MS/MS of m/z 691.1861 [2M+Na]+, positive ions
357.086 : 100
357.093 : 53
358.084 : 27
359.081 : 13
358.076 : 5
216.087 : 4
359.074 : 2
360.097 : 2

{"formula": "C16H18N2O4S", "instrument": "Bruker timsTOF Pro 2", "collision_energy": "stepped 20/40/60 eV", "ccs": "245.8"}
